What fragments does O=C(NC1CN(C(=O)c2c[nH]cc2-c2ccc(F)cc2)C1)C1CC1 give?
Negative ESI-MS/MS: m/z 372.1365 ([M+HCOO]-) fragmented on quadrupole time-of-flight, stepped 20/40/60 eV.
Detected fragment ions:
# s [over 30%]
160.0555 [C10H7FN-] / 326.1291 [C18H17FN3O2-]
# m [5 to 30%]
110.0609 [C6H8NO-] / 139.0879 [C7H11N2O-] / 185.0544 / 215.0618
# w [up to 5%]
199.0635 / 199.0680 [C12H8FN2-]
CCS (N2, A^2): 259.3
